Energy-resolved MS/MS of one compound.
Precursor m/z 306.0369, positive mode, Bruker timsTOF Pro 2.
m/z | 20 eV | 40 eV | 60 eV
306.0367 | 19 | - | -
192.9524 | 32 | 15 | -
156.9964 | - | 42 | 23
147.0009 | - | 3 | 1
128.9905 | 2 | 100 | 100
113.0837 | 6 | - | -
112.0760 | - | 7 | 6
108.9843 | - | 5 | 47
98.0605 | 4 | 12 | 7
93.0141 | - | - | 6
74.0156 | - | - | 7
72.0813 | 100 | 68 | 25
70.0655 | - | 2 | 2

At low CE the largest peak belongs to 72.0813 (C4H10N+); by high CE, 128.9905 (C6H3ClF+) is largest.
adduct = [M+H]+
fragments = 192.9524 C6H3ClFO2S+, 156.9964 C6H5O3S+, 128.9905 C6H3ClF+, 108.9843 C6H2Cl+, 98.0605 C5H8NO+, 72.0813 C4H10N+
formula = C12H13ClFNO3S
smiles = CN(C(=O)CS(=O)(=O)c1ccc(F)c(Cl)c1)C1CC1
name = 2-(3-chloro-4-fluorobenzenesulfonyl)-N-cyclopropyl-N-methylacetamide
